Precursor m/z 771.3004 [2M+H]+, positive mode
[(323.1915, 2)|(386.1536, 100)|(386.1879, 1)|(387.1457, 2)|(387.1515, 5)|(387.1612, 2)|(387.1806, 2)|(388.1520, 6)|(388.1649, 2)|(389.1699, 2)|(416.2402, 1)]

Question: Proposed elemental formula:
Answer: C20H23N3O3S
Question: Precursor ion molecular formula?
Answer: C40H47N6O6S2+
Question: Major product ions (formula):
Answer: 386.1536 C20H24N3O3S+
Question: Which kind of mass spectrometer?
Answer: Bruker timsTOF Pro 2
Question: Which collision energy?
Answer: 20 eV
Question: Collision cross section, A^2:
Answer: 265.3
